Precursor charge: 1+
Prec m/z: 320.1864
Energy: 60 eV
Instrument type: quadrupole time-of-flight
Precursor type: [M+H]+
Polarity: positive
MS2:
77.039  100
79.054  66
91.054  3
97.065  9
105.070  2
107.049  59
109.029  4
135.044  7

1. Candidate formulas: C18H25NO4 (+2.4 ppm), C12H26N5O3P (+5.6 ppm), C8H24ClF2N9 (-6.3 ppm); 19 CHNOPSFCl formulas within 10 ppm
2. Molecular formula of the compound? C18H25NO4
3. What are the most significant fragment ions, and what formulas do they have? 135.044 C8H7O2+, 109.029 C6H5O2+, 107.049 C7H7O+, 97.065 C6H9O+, 91.054 C7H7+, 79.054 C6H7+, 77.039 C6H5+
4. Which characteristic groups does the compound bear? amide, morpholine, furan
5. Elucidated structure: CC1(C)CN(C(=O)c2ccoc2C2CC2)CC2(CCCOC2)O1
6. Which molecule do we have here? 4-(2-cyclopropylfuran-3-carbonyl)-2,2-dimethyl-1,8-dioxa-4-azaspiro[5.5]undecane
